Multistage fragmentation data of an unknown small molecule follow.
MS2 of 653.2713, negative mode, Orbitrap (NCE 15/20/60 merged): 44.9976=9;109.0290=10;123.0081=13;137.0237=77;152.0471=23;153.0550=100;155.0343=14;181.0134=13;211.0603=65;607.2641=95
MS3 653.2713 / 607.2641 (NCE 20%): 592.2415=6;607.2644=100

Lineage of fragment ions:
C34H41N2O11-, minus CH2O2 gives C33H39N2O9-
Q: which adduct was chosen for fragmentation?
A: [M+HCOO]-
Q: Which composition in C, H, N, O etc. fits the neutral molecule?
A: C33H40N2O9
Q: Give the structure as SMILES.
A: COC(=O)C1C2CC3c4[nH]c5cc(OC)ccc5c4CCN3CC2CC(OC(=O)c2cc(OC)c(OC)c(OC)c2)C1OC
Q: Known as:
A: reserpine
